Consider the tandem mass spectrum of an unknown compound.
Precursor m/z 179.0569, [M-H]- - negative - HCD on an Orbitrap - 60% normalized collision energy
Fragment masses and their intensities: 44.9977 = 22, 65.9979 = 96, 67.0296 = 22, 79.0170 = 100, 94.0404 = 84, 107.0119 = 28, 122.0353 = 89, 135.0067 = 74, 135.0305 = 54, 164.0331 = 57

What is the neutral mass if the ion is [M-H]-? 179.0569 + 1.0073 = 180.0642 Da.
Within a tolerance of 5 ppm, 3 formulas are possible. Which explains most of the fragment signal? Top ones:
C7H16OS2 -0.4 ppm, 0%
C7H8N4O2 -3.0 ppm, 100%
C6H12O6 +4.4 ppm, 4%
Note: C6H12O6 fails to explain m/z 135.0067, but C7H8N4O2 accounts for it as C5HN3O2-.
C7H8N4O2 is favoured by the fragmentation data (-3.0 ppm; RDBE 6).
Candidate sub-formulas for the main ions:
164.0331 C6H4N4O2-, loss of a methyl radical (CH3)
135.0305 C5H3N4O-, loss of C2H4O
135.0067 C5HN3O2-, loss of C2H6N
Which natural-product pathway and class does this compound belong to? Alkaloids; Pseudoalkaloids; Purine alkaloids
Hit: theophylline, C7H8N4O2, Cn1c(=O)c2[nH]cnc2n(C)c1=O
